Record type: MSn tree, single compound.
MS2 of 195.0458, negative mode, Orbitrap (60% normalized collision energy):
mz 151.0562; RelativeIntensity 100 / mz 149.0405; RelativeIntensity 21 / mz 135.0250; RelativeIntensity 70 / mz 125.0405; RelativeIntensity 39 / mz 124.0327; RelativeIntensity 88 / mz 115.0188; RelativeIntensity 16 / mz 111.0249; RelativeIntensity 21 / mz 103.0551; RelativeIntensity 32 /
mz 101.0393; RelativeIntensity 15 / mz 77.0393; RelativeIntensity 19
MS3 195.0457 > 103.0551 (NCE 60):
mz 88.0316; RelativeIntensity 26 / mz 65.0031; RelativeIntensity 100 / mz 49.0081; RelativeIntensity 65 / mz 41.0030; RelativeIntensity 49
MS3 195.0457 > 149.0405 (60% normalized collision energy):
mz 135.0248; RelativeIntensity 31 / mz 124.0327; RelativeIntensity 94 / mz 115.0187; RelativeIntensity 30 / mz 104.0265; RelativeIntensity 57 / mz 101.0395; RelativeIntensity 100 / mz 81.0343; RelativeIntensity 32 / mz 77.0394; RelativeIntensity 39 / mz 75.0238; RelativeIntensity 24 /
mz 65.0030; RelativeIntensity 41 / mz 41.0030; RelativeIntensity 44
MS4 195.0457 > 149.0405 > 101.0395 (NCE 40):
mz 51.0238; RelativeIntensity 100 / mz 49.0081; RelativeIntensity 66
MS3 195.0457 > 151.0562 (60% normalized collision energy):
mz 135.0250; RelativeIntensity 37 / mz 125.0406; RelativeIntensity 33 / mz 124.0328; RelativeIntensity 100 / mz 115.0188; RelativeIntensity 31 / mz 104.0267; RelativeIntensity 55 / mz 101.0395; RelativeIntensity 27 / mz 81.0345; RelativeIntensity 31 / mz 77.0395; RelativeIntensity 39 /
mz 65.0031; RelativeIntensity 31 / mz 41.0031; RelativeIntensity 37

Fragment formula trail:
C10H8FO3- -(C2HFO3)-> C8H7-
C10H8FO3- -(CH2O2)-> C9H6FO- -(CHFO)-> C8H5-
C10H8FO3- -(CO2)-> C9H8FO-
Adduct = [M-H]-
Formula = C10H9FO3
Smiles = O=C(O)C1CCc2cc(F)ccc2O1
